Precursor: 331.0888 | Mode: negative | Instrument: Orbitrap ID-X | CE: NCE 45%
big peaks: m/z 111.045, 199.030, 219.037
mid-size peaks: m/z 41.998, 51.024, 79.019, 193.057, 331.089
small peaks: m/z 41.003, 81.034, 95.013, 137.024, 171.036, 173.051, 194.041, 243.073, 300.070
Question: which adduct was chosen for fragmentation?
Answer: [M-H]-
Question: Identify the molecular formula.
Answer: C17H14F2N2O3
Question: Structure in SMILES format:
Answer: COCc1ccc(C(=O)Nc2cc(C)nc3c(F)cc(F)cc23)o1
